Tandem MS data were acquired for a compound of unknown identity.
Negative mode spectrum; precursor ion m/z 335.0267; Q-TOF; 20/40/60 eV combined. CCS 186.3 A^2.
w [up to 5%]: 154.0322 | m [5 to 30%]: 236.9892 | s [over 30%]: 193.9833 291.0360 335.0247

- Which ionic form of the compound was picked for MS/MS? [M-H]-
- Monoisotopic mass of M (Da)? 336.0335
- State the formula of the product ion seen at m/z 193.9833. C9H5ClNS-
- What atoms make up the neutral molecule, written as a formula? C15H13ClN2O3S
- What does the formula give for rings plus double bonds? 10
- Suggested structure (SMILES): c1(C(=O)N2CCC(C(=O)O)C2)csc(-c2ccccc2Cl)n1
